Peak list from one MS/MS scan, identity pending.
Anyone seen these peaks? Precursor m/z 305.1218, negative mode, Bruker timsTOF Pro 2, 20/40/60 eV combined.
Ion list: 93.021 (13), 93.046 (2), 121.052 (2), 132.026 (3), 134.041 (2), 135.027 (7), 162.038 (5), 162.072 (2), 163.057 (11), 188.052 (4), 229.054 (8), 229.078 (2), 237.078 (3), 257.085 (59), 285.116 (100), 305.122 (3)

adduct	[M-H]-
neutral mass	306.1292
fragments	285.116 C15H14FN4O-; 257.085 C13H10FN4O-; 93.021 C3HN4-
neutral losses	FH (hydrogen fluoride) to 285.116
formula	C15H16F2N4O
rdbe	9
smiles	CCn1nncc1C(=O)NC1(c2ccc(F)cc2F)CCC1
